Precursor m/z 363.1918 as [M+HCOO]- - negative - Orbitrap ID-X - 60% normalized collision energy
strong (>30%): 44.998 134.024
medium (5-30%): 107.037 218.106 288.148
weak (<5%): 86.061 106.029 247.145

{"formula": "C18H26N2O3", "groups": "amide, benzene ring, piperidine", "smiles": "c1(OCC)ccc(NC(=O)C2CCN(C(=O)CCC)CC2)cc1"}
